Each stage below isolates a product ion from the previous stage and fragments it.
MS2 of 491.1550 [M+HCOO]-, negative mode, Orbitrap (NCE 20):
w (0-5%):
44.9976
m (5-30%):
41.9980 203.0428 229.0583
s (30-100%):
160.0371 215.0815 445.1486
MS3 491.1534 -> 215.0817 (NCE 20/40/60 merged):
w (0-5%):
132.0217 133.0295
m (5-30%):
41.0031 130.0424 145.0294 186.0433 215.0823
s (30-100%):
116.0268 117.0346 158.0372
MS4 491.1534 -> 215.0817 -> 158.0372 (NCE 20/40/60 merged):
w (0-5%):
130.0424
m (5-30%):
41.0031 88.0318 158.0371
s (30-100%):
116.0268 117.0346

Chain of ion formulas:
C23H22F3N4O5- -(C11H11F3N2O3)-> C12H11N2O2-
FORMULA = C22H21F3N4O3
SMILES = CCOc1ccc(-c2ccc(=O)n(CCNC(=O)Nc3ccc(C(F)(F)F)cc3)n2)cc1
